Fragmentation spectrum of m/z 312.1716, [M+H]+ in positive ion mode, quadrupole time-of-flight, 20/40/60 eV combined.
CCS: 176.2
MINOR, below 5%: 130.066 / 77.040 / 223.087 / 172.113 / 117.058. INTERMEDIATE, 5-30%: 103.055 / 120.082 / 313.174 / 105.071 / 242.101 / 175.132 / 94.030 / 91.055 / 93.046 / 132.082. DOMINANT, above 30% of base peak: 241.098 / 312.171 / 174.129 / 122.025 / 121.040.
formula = C18H21N3O2
name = 2-hydroxy-N-[1-phenyl-2-(pyrrolidin-1-yl)ethyl]pyridine-3-carboxamide
smiles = O=C(NC(CN1CCCC1)c1ccccc1)c1cccnc1O
